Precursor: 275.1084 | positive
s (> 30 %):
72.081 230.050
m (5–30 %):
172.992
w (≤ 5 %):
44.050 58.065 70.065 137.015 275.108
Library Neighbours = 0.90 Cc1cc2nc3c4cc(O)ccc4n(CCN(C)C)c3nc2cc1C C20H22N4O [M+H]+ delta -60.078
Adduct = [M+H]+
Formula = C13H20Cl2N2
Precursor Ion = C13H21Cl2N2+
Fragments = 230.050 C11H14Cl2N+, 172.992 C8H7Cl2+, 72.081 C4H10N+
Neutral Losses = C2H7N (dimethylamine or ethylamine) to 230.050
Class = Phenethylamines
Smiles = c1cc(Cl)c(Cl)cc1CCN(C)CCN(C)C
Instrument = Orbitrap ID-X
Collision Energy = NCE 30
